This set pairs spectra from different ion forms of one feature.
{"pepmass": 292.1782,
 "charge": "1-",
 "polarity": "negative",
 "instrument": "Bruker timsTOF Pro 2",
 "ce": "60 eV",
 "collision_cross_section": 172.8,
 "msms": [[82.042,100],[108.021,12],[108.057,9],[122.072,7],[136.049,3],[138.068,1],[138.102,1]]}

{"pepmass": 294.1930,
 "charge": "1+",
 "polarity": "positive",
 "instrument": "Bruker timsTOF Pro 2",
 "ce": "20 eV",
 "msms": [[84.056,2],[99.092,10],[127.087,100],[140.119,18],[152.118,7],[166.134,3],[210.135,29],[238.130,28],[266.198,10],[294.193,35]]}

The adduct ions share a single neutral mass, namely 293.1855 from 292.1782 as [M-H]-, 293.1857 from 294.1930 as [M+H]+.
Question: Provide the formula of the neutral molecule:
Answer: C14H23N5O2
Question: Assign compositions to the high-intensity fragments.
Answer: from the [M+H]+ precursor, 266.198 C13H24N5O+; 238.130 C10H16N5O2+; 210.135 C9H16N5O+; 140.119 C7H14N3+; 127.087 C6H11N2O+
Question: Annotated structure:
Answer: CCC(C)n1nccc1NC(=O)C(C)N1CCNC(=O)C1
